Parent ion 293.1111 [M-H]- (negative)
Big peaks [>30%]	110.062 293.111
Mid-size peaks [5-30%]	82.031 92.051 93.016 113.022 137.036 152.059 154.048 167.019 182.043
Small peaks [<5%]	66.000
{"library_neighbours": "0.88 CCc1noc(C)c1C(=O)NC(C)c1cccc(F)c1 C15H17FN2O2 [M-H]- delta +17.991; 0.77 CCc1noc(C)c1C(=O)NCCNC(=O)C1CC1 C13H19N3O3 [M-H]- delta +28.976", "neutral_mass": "294.1180", "candidate_formulas": "C6H18F3N6O2P (+1.0 ppm), C17H20ClFO (-1.0 ppm), C15H16F2N2O2 (+1.3 ppm), C10H19F5N2S (-1.8 ppm); 30 CHNOPSFCl formulas within 10 ppm", "formula": "C15H16F2N2O2", "groups": "amide; benzene ring; aryl fluoride", "smiles": "CCc1noc(C)c1C(=O)NC(C)c1ccc(F)c(F)c1", "instrument": "Bruker timsTOF Pro 2", "collision_energy": "stepped 20/40/60 eV", "ccs": "166.7"}
